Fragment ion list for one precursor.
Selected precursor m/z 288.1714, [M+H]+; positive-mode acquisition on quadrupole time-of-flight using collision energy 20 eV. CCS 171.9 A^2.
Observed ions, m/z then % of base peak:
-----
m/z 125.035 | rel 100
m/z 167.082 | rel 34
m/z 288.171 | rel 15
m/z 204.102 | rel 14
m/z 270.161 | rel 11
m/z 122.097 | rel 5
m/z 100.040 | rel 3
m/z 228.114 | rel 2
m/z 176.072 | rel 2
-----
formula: C16H21N3O2
smiles: O=C(CCc1nc(C(C)C)no1)Nc1ccccc1CC
name: N-(2-ethylphenyl)-3-[3-(propan-2-yl)-1,2,4-oxadiazol-5-yl]propanamide
